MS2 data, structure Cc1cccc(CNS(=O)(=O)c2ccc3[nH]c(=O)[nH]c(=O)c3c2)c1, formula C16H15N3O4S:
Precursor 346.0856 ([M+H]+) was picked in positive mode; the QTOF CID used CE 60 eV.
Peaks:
79.0527, 0.15 | 92.0507, 0.29 | 103.0552, 0.16 | 105.0707, 1.00 | 132.0843, 0.06 | 143.9768, 0.05 | 145.0750, 0.33
Ion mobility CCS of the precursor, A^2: 245.3
